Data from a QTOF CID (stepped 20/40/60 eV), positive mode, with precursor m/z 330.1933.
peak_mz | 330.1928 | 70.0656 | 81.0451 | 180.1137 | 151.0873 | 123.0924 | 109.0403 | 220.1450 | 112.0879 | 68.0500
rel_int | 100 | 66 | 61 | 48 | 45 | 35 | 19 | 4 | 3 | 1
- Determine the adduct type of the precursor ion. [M+H]+
- How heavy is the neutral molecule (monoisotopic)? 329.1852
- What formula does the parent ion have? C17H24N5O2+
- Which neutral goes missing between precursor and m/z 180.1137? C8H10N2O
- Hallmark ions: 70.0656 = pyrrolinium (proline/pyrrolidine immonium)
- Formula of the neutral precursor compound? C17H23N5O2
- Structural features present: amide, pyrrolidine, pyrazole
- Output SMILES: CC(C)n1ccc(CC(=O)N2CCCC2c2noc(C3CC3)n2)n1
